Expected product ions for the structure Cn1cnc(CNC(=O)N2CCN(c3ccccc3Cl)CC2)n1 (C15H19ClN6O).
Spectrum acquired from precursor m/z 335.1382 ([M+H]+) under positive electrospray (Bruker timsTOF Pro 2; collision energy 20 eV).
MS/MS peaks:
high (30-100%): m/z 139.062 [C5H7N4O+], 197.085 [C10H14ClN2+]
mid (5-30%): m/z 96.056 [C4H6N3+], 223.064 [C11H12ClN2O+]
low (0-5%): m/z 335.139 [C15H20ClN6O+]
